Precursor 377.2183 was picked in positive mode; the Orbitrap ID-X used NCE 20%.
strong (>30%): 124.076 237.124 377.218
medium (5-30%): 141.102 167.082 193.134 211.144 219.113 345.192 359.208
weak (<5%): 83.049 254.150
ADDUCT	[M+H]+
FORMULA	C19H28N4O4
SMILES	COCCn1nc2c(c1C(=O)NCCc1nc(C)oc1C)CC(C)OC2C
